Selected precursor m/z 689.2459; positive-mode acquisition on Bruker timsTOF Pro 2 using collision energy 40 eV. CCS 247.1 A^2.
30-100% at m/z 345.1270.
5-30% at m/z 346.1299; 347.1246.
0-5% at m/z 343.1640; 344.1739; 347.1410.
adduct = [2M+H]+
formula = C18H20N2O3S
fragments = 345.1270 C18H21N2O3S+
